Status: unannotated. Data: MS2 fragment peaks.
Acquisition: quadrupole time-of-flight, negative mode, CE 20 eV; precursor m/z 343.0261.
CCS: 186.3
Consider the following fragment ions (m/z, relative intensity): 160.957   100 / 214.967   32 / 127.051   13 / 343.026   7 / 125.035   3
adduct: [M-H]-
neutral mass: 344.0331
precursor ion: C14H13Cl2N2O4-
fragments: 214.967 C9H5Cl2O2-; 160.957 C6H3Cl2O-; 127.051 C5H7N2O2-
formula: C14H14Cl2N2O4
rdbe: 8
groups: amide, carbamate, benzene ring, aryl chloride
smiles: CC(Oc1ccc(Cl)cc1Cl)C(=O)N1CC2(CNC(=O)O2)C1
